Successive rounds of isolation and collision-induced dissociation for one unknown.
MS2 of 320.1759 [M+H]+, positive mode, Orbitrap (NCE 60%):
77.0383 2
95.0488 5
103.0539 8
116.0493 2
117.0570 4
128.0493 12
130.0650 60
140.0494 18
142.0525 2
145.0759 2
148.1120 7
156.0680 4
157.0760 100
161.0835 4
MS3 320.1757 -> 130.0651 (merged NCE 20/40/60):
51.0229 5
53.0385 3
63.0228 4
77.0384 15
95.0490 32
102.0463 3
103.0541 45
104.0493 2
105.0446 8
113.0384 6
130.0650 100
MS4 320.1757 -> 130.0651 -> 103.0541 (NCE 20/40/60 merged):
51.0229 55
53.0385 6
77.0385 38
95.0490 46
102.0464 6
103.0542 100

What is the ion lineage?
C20H22N3O+ -(C11H14N2O)-> C9H8N+ -(CHN)-> C8H7+
Q: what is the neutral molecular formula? C20H21N3O. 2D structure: Cc1cc(C)c(NC(=O)Cn2ccc(-c3ccccc3)n2)c(C)c1.
